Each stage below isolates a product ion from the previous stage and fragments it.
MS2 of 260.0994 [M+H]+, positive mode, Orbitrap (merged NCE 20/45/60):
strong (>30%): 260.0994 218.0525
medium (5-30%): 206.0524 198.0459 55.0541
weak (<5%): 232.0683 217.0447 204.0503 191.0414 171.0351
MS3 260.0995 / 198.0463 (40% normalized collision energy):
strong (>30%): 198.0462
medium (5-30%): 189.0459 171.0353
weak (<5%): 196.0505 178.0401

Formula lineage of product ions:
C14H12F2N3+, minus C3H7F gives C11H5FN3+
Formula: C14H11F2N3
Smiles: N#Cc1cnc2c(F)cc(F)cc2c1N1CCCC1
